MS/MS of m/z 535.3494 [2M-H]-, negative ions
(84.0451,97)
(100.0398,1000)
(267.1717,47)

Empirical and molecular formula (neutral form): C14H24N2O3. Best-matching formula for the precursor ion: C28H47N4O6-. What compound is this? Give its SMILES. C12CCCCC1CCCN2C(=O)CN(C)CC(=O)O. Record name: 2-{[2-(decahydroquinolin-1-yl)-2-oxoethyl](methyl)amino}acetic acid. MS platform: Bruker timsTOF Pro 2. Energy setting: 60 eV. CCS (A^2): 234.9.
